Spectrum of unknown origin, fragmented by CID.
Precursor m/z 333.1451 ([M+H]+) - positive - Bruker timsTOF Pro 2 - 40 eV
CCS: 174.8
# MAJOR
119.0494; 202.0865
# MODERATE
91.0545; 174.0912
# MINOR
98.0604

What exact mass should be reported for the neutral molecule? 332.1372. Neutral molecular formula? C17H20N2O5. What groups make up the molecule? carboxylic acid, amide, lactam, benzene ring, morpholine. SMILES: O=C(O)C1COCCN1C(=O)c1cccc(CN2CCCC2=O)c1.
